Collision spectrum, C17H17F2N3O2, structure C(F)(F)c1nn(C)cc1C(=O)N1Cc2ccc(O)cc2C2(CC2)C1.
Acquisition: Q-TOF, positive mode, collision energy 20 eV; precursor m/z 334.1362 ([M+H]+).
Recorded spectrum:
**over 30%** 314.131 [C17H17FN3O2+] / 159.037 [C6H5F2N2O+]
**5 to 30%** 334.137 [C17H18F2N3O2+] / 294.124 [C17H16N3O2+] / 265.097 [C16H13N2O2+] / 147.081 / 141.046 [C6H6FN2O+]
**up to 5%** 286.099 [C15H13FN3O2+] / 285.095 / 266.095 [C15H12N3O2+] / 168.058
Collision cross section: 175.5
